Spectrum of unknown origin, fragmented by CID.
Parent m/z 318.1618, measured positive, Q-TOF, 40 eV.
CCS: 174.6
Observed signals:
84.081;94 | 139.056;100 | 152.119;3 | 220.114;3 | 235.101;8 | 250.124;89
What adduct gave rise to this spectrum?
[M+H]+
Assigned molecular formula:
C17H20FN3O2
Contained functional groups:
amide; methoxy; benzene ring; pyrrolidine; pyrazole; aryl fluoride
State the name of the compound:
2-(3-fluoro-4-methoxyphenyl)-1-{2-[(1H-pyrazol-1-yl)methyl]pyrrolidin-1-yl}ethan-1-one
Translate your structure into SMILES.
COc1ccc(CC(=O)N2CCCC2Cn2cccn2)cc1F
